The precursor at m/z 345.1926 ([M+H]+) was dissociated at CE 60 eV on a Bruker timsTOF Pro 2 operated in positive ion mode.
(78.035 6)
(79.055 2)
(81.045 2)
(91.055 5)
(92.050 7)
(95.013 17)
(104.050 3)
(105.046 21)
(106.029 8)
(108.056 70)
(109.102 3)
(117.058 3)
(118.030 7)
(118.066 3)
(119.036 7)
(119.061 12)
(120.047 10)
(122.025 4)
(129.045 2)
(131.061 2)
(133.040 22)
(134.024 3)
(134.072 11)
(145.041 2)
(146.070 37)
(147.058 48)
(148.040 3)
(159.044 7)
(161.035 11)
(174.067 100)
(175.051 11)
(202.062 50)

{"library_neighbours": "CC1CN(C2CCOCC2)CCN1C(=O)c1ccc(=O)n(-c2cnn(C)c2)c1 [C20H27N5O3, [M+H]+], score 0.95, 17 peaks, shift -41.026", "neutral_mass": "344.1848", "candidate_formulas": "C18H24N4O3 (+1.4 ppm), C12H26F2N4O5 (-5.2 ppm), C15H28N4O3S (-8.4 ppm); 44 CHNOPSFCl formulas within 10 ppm", "formula": "C18H24N4O3", "fragments": "202.062 C10H8N3O2+, 174.067 C9H8N3O+, 147.058 C8H7N2O+, 133.040 C7H5N2O+, 105.046 C6H5N2+", "smiles": "Cn1cc(-n2cc(C(=O)NCCC3CCCCC3O)ccc2=O)cn1"}
